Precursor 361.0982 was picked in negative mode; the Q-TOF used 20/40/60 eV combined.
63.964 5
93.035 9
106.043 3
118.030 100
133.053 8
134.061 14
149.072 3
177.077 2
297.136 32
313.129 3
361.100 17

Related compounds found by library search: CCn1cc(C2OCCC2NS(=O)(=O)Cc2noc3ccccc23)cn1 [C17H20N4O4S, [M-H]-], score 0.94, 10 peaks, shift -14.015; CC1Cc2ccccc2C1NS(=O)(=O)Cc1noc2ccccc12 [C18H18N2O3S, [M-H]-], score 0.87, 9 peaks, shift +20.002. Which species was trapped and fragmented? [M-H]-. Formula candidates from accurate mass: C18H19ClF4O (-1.6 ppm), C16H18N4O4S (+1.7 ppm), C16H18F4N2OS (-5.9 ppm); 114 CHNOPSFCl formulas within 10 ppm. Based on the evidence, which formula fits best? C16H18N4O4S. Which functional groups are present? sulfonamide; benzene ring; pyrazole. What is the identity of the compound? 1-(1,2-benzoxazol-3-yl)-N-[(2R,3S)-2-(1-methyl-1H-pyrazol-4-yl)oxolan-3-yl]methanesulfonamide. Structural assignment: Cn1cc(C2OCCC2NS(=O)(=O)Cc2noc3ccccc23)cn1.
